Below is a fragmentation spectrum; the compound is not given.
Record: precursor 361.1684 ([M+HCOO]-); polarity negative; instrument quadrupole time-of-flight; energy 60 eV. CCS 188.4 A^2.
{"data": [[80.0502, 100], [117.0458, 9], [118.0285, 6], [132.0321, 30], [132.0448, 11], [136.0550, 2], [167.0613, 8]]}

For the [M+HCOO]- case the neutral comes to 361.1684 - 44.9982 = 316.1702 Da.
Elemental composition C17H21FN4O (+0.8 ppm, RDBE 9), picked from 27 formulas within 10 ppm.
Key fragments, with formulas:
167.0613 C11H7N2-, loss of C7H15FN2O3
132.0321 C7H4N2O-, loss of C11H18FN2O2
118.0285 C7H4NO-, loss of C11H18FN3O2
117.0458 C7H5N2-, loss of C11H17FN2O3
80.0502 C5H6N-, loss of C13H16FN3O3
Substructure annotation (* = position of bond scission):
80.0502 *C1(C#N)CCC1
With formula C17H21FN4O, the structure that explains the spectrum is N#CC1(CNC(=O)NC2CCN(c3ccccc3F)C2)CCC1.
